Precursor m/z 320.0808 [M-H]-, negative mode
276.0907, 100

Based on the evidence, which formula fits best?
C15H16ClN3O3
Which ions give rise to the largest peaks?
276.0907 C14H15ClN3O-
Structure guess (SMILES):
CCC(NC(=O)c1cc(C)[nH]n1)(C(=O)O)c1ccc(Cl)cc1
Which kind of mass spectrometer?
Orbitrap ID-X
Collision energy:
NCE 15%
